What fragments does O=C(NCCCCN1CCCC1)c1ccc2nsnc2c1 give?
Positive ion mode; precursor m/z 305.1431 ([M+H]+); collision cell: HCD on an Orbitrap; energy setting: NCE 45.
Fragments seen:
162.9959 100 C7H3N2OS+
126.1276 33 C8H16N+
234.0696 22 C11H12N3OS+
305.1431 7 C15H21N4OS+
72.0807 6 C4H10N+
192.0226 5 C8H6N3OS+
180.0226 4 C7H6N3OS+
84.0807 3 C5H10N+
